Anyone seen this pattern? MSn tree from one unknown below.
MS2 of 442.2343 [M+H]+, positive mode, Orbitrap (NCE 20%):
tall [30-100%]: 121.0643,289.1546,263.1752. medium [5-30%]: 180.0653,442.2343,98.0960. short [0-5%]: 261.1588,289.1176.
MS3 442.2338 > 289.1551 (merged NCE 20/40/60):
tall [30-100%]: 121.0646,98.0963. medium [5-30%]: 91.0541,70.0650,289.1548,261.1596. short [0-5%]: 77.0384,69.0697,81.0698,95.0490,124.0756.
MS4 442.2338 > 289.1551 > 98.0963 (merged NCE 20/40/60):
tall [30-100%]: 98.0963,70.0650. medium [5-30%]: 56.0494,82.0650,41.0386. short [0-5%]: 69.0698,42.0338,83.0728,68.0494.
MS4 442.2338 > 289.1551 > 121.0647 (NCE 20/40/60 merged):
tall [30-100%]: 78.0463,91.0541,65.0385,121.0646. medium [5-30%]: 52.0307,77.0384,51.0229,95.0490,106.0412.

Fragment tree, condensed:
C24H32N3O5+ -(C8H11NO2)-> C16H21N2O3+ -(C10H9NO3)-> C6H12N+
C24H32N3O5+ -(C8H11NO2)-> C16H21N2O3+ -(C8H12N2O2)-> C8H9O+
formula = C24H31N3O5
smiles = O=C(Nc1cc(OC)cc(OC)c1)N1CCCC(C)(C(=O)NCc2cccc(OC)c2)C1
name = N1-(3,5-DIMETHOXYPHENYL)-N3-[(3-METHOXYPHENYL)METHYL]-3-METHYLPIPERIDINE-1,3-DICARBOXAMIDE
